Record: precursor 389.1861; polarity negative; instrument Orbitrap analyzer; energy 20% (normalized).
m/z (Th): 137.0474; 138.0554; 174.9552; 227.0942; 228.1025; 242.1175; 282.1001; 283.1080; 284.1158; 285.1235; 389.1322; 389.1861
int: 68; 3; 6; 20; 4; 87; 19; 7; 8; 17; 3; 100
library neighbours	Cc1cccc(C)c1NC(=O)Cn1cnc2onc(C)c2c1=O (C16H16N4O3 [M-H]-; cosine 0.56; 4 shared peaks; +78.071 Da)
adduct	[M-H]-
neutral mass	390.1943
formula	C24H26N2O3
fragments	242.1175 C15H16NO2-, 227.0942 C14H13NO2-, 137.0474 C7H7NO2-
groups	amide; benzene ring; pyridine
smiles	C(Cc1ccccc1)NC(=O)Cn1cc(OCc2ccc(C)cc2)c(=O)cc1C
